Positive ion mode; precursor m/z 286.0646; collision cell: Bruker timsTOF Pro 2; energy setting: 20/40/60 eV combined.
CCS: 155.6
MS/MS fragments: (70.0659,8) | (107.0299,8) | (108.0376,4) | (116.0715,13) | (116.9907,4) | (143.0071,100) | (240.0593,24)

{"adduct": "[M+H]+", "neutral_losses": "CH2O2 (formic acid (or H2O + CO)) to 240.0593", "formula": "C13H13ClFNO3", "smiles": "O=C(Cc1c(F)cccc1Cl)NC1(C(=O)O)CCC1"}
